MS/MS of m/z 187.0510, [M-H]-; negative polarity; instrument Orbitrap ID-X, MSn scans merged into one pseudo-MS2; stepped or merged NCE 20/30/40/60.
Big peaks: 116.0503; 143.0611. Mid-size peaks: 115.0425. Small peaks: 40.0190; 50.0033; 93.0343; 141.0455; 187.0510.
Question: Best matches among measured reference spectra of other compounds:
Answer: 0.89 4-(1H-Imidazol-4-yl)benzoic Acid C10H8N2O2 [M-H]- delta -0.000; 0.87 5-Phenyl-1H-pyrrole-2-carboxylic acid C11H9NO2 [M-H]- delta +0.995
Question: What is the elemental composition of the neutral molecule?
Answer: C10H8N2O2
Question: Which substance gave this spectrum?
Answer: 2-(1H-pyrazol-4-yl)benzoic acid
Question: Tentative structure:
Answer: O=C(O)c1ccccc1-c1cn[nH]c1
